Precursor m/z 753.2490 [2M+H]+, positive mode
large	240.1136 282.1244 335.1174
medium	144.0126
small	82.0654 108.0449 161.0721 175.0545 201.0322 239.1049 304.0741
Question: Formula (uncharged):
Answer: C17H20N4O4S
Question: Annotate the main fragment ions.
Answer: 335.1174 C15H19N4O3S+, 282.1244 C16H16N3O2+, 240.1136 C14H14N3O+
Question: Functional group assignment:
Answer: amide; sulfonamide; benzene ring
Question: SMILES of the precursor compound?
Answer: CNS(=O)(=O)c1cc(C(=O)Nc2ccc3c(c2)CCN3C(C)=O)n(C)c1
Question: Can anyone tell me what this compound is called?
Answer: N-(1-acetyl-2,3-dihydro-1H-indol-5-yl)-1-methyl-4-(methylsulfamoyl)-1H-pyrrole-2-carboxamide
Question: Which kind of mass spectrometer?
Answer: Bruker timsTOF Pro 2
Question: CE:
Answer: 60 eV
Question: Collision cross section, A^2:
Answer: 260.4
